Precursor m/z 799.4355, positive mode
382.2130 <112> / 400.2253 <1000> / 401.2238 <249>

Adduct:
[2M+H]+
Neutral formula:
C22H29N3O4
Structure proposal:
CC1Cc2c(C(=O)N(Cc3ccccc3)CC3(O)CCOCC3)n[nH]c2C(C)O1
Instrument:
Bruker timsTOF Pro 2
Which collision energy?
20 eV
Collision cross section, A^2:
285.3
